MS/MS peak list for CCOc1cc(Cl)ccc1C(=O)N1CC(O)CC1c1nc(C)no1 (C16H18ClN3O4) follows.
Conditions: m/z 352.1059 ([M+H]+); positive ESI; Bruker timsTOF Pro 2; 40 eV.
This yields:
m 5 to 30%	91.0550, 165.0105
s over 30%	154.9902, 155.0267, 183.0212
CCS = 180.2
